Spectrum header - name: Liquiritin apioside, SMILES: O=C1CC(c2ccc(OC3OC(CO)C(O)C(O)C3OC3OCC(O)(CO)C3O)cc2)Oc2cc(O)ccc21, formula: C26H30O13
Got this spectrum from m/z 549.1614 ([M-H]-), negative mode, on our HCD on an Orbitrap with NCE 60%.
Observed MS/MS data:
# 30-100%
119.0495; 135.0080; 153.0185; 255.0653
# 5-30%
91.0182
# 0-5%
59.0134; 148.0162
